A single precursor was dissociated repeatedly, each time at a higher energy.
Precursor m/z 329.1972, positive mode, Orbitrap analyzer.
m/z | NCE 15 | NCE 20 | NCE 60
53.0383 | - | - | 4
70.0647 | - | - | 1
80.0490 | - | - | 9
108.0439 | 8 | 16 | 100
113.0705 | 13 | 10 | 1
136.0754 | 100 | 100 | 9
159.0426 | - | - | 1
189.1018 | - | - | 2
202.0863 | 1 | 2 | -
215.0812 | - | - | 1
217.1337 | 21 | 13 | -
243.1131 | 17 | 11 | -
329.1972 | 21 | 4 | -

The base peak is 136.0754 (C8H10NO+) when the collision energy is low and 108.0439 (C6H6NO+) when it is high.
Adduct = [M+H]+
Fragments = 136.0754 C8H10NO+, 113.0705 C5H9N2O+, 108.0439 C6H6NO+
Formula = C18H24N4O2
Name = 1-[(6-ETHOXYPYRIDIN-3-YL)METHYL]-4-(1-METHYL-1H-PYRROLE-2-CARBONYL)PIPERAZINE
Smiles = CCOc1ccc(CN2CCN(C(=O)c3cccn3C)CC2)cn1
